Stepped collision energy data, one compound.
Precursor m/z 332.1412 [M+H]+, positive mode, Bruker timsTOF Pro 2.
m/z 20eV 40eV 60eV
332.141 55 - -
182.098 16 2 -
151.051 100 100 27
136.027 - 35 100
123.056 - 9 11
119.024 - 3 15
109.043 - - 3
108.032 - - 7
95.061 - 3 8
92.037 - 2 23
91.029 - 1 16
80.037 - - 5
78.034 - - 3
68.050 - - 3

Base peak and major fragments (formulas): 182.098 C10H13FNO+; 123.056 C6H7N2O+; 119.024 C6H3N2O+; 92.037 C5H4N2+; 91.029 C5H3N2+. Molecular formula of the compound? C17H18FN3O3. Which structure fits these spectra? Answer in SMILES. COc1ncccc1NC(=O)N1CCOC(c2ccc(F)cc2)C1.
